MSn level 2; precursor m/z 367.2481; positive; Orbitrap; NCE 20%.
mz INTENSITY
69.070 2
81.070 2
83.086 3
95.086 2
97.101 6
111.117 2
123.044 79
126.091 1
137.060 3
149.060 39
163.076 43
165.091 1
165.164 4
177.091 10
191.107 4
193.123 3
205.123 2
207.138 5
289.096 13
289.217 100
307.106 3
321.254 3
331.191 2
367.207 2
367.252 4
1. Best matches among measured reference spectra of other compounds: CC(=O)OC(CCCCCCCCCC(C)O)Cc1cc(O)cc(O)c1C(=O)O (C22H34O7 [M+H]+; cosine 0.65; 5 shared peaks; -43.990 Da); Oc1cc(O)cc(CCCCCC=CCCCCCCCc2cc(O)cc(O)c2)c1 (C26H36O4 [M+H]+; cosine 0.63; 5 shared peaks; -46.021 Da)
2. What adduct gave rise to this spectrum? [M+H]+
3. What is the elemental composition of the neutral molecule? C21H34O5
4. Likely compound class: Fatty Acyls / Fatty alcohols
5. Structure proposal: C(CCCCCC(C)O)CCCC(Cc1cc(O)cc(O)c1)OC(C)=O
6. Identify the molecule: [(2R,12S)-1-(3,5-dihydroxyphenyl)-12-hydroxytridecan-2-yl] acetate
